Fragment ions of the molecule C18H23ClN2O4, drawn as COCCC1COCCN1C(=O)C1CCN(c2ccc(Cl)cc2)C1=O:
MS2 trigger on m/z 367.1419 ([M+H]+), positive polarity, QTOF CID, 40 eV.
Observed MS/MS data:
m/z, relative abundance (%)
86.0612, 35
114.0920, 4
138.0114, 4
140.0271, 3
146.1184, 3
166.0429, 7
194.0375, 100
221.0484, 10
222.0333, 19
265.0744, 9
307.0855, 23
335.1166, 14
CCS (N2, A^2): 186.9
